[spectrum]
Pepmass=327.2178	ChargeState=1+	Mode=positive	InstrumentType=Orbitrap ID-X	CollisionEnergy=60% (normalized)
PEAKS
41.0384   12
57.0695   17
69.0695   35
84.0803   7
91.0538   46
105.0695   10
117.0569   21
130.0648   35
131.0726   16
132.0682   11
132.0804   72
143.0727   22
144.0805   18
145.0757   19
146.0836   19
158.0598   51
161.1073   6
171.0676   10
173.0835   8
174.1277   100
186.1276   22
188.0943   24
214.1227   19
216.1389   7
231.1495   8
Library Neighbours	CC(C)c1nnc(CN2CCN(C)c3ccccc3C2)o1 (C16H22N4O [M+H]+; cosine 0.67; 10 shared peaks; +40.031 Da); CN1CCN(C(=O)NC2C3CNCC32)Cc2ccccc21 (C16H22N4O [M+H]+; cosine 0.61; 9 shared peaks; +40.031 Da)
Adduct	[M+H]+
Candidate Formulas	C19H26N4O (-0.4 ppm), C19H34S2 (+1.0 ppm), C11H28ClFN8 (-1.3 ppm), C18H30O5 (+3.7 ppm), C16H27FN4O2 (-3.9 ppm); 11 CHNOPSFCl formulas within 5 ppm
Formula	C19H26N4O
Smiles	CCCCc1ccc(-n2nnc(C(=O)NC3CCCC3)c2C)cc1
